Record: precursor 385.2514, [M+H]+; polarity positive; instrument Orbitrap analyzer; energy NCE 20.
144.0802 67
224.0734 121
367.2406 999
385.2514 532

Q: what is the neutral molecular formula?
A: C20H36N2O3S
Q: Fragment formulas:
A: 367.2406 C20H35N2O2S+; 224.0734 C11H14NO2S+; 144.0802 C10H10N+
Q: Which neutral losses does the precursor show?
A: H2O (water) to 367.2406
Q: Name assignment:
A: Ibutilide
Q: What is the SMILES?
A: CCCCCCCN(CC)CCCC(O)c1ccc(NS(C)(=O)=O)cc1
